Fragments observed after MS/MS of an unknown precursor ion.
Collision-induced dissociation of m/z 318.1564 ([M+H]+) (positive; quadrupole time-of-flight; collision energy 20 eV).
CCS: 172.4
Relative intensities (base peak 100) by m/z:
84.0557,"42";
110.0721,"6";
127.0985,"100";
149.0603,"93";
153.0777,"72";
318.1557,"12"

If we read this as [M+H]+, the neutral should be 318.1564 - 1.0073 = 317.1491 Da.
Even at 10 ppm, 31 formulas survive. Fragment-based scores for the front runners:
C15H19N5O3 +1.1 ppm, 100%
C12H20FN5O4 -2.6 ppm, 100%
C10H20ClN9O +3.8 ppm, 100%
C13H24N3O4P -4.2 ppm, 100%
C9H20N9O2P +4.3 ppm, 100%
Rather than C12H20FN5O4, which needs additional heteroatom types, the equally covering C15H19N5O3 is selected (+1.1 ppm, RDBE 9).
Taking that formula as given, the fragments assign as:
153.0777 C6H9N4O+, loss of C9H11NO2
149.0603 C9H9O2+, loss of C6H11N5O
127.0985 C5H11N4+, loss of C10H9NO3
110.0721 C5H8N3+, loss of C10H12N2O3
84.0557 C3H6N3+, loss of C12H14N2O3
Proposed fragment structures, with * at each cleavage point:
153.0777 *C(=O)NC(C)c1nncn1C
149.0603 *Cc1ccc2c(c1)OCCO2
127.0985 *NC(C)c1nncn1C
110.0721 *C(C)c1nncn1C
Confirmed: c1cc(CNC(=O)NC(C)c2nncn2C)cc2c1OCCO2 (C15H19N5O3).
